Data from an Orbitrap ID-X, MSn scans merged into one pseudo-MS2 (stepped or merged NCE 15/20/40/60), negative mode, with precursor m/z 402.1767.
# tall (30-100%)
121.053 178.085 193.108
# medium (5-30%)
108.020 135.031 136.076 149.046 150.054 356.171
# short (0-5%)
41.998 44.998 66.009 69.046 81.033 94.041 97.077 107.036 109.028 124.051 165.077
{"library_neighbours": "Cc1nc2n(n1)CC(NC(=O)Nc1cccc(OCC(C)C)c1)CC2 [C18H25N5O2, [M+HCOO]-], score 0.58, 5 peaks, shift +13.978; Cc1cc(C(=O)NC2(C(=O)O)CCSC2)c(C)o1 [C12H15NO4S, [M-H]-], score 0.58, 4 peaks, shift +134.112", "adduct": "[M+HCOO]-", "formula": "C18H23N5O3", "precursor_ion": "C19H24N5O5-", "neutral_losses": "CH2O2 (formic acid from the adduct) to 356.171", "rdbe": "10", "groups": "methoxy, urea, benzene ring, pyrrolidine, pyrimidine", "smiles": "n1cc(NC(=O)Nc2ccc(OC)cc2C)c(N2CCCC2)nc1OC"}
